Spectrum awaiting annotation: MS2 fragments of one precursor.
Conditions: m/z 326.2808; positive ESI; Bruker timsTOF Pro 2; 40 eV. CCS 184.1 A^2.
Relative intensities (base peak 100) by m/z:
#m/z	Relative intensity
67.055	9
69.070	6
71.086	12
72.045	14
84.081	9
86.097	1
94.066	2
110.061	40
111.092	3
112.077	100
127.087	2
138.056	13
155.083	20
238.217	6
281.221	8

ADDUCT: [M+H]+
FORMULA: C18H35N3O2
SMILES: CC(C)CC(NC(=O)C1CCN(C(=O)N(C)C)CC1)C(C)(C)C
